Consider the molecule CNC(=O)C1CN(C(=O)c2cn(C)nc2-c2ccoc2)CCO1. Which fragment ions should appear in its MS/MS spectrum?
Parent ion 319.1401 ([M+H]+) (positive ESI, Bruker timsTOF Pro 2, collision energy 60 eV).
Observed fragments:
147.0560: 999
175.0510: 296
119.0613: 247
92.0504: 114
106.0301: 91
134.0246: 60
78.0350: 50
118.0536: 49
Collision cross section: 170.4
